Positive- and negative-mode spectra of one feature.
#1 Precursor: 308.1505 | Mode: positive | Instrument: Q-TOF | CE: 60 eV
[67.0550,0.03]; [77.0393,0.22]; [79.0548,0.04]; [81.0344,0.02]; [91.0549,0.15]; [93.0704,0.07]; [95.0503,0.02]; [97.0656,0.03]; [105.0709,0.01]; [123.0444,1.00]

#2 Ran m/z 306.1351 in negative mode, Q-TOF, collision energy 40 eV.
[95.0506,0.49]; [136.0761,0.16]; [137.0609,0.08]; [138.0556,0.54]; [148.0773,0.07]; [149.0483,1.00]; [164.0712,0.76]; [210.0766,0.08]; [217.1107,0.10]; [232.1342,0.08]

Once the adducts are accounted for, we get 307.1432 from 308.1505 as [M+H]+; 307.1424 from 306.1351 as [M-H]-.
Proposed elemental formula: C16H21NO5
Annotated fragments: from the [M+H]+ precursor, 123.0444 C7H7O2+; 93.0704 C7H9+; 91.0549 C7H7+; 79.0548 C6H7+; 77.0393 C6H5+
2D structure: Cc1coc(C)c1C(=O)NC1CCOC2(C1)CC(C(=O)O)C2
